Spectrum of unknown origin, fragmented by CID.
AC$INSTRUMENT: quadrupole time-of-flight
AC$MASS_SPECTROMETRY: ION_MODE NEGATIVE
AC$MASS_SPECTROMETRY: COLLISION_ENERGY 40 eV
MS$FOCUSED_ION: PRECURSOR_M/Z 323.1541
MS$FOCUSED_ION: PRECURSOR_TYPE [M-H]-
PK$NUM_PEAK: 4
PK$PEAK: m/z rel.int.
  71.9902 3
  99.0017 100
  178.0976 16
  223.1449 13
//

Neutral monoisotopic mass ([M-H]-): 323.1541 + 1.0073 = 324.1614 Da
formula_candidates=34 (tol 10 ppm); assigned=C15H24N4O2S; error=-1.9 ppm; rdbe=6
How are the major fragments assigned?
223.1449 C12H19N2O2-, loss of C3H4N2S
178.0976 C9H12N3O-, loss of C6H11NOS
99.0017 C3H3N2S-, loss of C12H20N2O2
The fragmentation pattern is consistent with CC(C)CC(NC(=O)C1CCCN1C)C(=O)Nc1nccs1, formula C15H24N4O2S.
